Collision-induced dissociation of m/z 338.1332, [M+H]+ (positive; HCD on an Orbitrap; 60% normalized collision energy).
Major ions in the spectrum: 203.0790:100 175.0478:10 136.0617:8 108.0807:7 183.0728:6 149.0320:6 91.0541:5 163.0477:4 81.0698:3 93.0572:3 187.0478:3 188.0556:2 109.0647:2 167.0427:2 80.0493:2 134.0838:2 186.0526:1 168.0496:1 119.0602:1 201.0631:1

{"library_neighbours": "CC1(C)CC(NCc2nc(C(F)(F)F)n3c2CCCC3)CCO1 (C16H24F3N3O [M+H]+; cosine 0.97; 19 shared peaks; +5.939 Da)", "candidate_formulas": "C14H14F3N7 (-1.1 ppm), C18H24ClNOS (-2.3 ppm), C19H19N3OS (+3.1 ppm); 29 CHNOPSFCl formulas within 5 ppm", "formula": "C14H14F3N7", "diagnostic_ions": "136.0617 = protonated adenine", "name": "N-{[3-(trifluoromethyl)-5H,6H,7H,8H-imidazo[1,5-a]pyridin-1-yl]methyl}-7H-purin-6-amine", "smiles": "C(F)(F)(F)c1nc(CNc2ncnc3nc[nH]c23)c2n1CCCC2"}
